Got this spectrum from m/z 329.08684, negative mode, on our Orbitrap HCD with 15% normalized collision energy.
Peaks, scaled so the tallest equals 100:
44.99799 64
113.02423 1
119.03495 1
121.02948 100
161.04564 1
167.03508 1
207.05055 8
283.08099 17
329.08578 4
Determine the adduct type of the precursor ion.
[M+HCOO]-
Anyone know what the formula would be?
C13H16O7
Please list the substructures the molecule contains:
ester, alcohol, glycoside, benzene ring
Propose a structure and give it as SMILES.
O=C(OC1OC(CO)C(O)C(O)C1O)c1ccccc1
Title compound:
periplanetin
Usual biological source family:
Rosaceae
